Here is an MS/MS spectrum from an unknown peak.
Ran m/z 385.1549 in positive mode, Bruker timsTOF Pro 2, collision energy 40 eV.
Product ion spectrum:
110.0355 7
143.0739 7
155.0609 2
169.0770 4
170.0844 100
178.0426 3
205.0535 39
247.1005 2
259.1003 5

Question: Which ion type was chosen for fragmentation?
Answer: [M+H]+
Question: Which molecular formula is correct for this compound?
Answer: C19H21ClN6O
Question: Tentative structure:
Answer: Cn1cnc(C(=O)N2Cc3cnn(-c4ccccc4Cl)c3CC(C)(C)C2)n1
